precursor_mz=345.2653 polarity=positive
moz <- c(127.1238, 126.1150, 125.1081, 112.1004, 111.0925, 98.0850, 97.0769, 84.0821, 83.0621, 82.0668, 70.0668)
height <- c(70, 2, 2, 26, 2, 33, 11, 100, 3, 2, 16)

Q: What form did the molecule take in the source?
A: [M+H]+
Q: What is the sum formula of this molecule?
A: C20H32N4O
Q: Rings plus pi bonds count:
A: 7
Q: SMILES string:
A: Cc1ccc(NC2CCN(C(=O)C(C)N3CCN(C)CC3)CC2)cc1
Q: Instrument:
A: Bruker timsTOF Pro 2
Q: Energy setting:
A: 60 eV
Q: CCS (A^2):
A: 194.1
